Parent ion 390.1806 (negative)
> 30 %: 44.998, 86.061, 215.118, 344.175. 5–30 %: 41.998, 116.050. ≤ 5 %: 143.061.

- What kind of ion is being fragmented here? [M+HCOO]-
- Possible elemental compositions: C11H25F2N5O5 (+0.1 ppm), C15H20FN9 (-0.5 ppm), C12H29F2N5S2 (-2.5 ppm), C22H23N3O (-5.0 ppm); 18 CHNOPSFCl formulas within 5 ppm
- Assigned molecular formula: C22H23N3O
- Fragment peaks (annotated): 344.175 C22H22N3O-; 215.118 C13H15N2O-; 116.050 C8H6N-; 86.061 C4H8NO-; 41.998 CNO-
- What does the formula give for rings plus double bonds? 13
- Present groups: amide, benzene ring, indole
- Output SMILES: CCCC(=O)N(Cc1cccc2[nH]ccc12)Cc1cccc2[nH]ccc12
- Compound: N,N-bis(1H-indol-4-ylmethyl)butanamide
- Instrument: Orbitrap ID-X, MSn scans merged into one pseudo-MS2
- Which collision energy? stepped or merged NCE 15/20/40/60
